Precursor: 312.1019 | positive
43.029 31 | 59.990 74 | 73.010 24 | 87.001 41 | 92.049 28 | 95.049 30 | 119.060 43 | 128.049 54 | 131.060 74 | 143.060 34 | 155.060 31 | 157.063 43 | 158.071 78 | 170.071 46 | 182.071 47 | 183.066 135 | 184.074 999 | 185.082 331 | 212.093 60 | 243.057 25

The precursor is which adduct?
[M+H]+
Possible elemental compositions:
C14H13N7S (-2.2 ppm), C11H22NO5PS (-3.2 ppm), C8H18ClN7O2S (+4.8 ppm); 26 CHNOPSFCl formulas within 5 ppm
Top-ranked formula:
C14H13N7S
Elemental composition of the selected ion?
C14H14N7S+
Detected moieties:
thioether; benzene ring; pyrazole
Inferred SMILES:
CC1=Nn2c(nnc2-c2cnn(-c3ccccc3)c2N)SC1
Which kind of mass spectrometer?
Orbitrap ID-X
CE:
NCE 60
